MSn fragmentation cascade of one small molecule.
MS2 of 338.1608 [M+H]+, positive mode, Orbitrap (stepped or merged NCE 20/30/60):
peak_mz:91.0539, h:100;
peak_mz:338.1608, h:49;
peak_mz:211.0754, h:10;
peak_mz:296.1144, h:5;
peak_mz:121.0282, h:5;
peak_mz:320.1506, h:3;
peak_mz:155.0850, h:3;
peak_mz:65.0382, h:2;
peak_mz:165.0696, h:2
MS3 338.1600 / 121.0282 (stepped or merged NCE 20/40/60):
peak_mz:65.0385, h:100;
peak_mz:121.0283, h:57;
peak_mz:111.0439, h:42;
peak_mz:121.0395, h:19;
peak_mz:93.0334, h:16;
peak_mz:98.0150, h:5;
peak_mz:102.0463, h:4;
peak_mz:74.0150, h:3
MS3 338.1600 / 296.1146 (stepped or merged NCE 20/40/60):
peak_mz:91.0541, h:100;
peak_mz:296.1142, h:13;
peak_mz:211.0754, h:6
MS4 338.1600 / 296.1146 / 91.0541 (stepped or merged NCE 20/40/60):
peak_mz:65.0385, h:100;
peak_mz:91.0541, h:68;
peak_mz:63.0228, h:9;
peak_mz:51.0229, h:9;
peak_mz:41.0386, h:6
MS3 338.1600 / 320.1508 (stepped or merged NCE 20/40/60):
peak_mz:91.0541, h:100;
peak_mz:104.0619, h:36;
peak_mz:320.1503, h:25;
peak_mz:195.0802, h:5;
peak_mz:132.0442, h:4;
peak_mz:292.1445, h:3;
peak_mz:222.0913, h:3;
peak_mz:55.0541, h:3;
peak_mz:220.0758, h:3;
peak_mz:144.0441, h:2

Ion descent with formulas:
C18H20N5O2+, minus C11H15N5 gives C7H5O2+
C18H20N5O2+, minus C3H6 gives C15H14N5O2+, minus C8H7N5O2 gives C7H7+
C18H20N5O2+, minus H2O gives C18H18N5O+
What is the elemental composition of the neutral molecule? C18H19N5O2. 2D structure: CCCn1nnc(NC(=O)c2cccc(OCc3ccccc3)c2)n1.
